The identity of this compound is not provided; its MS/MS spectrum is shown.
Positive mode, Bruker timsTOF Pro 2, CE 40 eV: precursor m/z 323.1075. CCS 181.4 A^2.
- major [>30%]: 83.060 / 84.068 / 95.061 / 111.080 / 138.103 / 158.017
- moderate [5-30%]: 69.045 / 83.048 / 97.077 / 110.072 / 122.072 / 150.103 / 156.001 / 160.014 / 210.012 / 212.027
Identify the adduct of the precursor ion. [M+H]+. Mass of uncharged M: 322.0997. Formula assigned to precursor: C15H17ClFN4O+. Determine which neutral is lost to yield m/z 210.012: C5H11N3. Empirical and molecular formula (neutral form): C15H16ClFN4O. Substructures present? lactam; benzene ring; pyrazole; aryl fluoride; aryl chloride. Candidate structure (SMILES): CCn1cc(NC2CCN(c3ccc(F)c(Cl)c3)C2=O)cn1. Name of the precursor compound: 1-(3-chloro-4-fluorophenyl)-3-[(1-ethyl-1H-pyrazol-4-yl)amino]pyrrolidin-2-one.
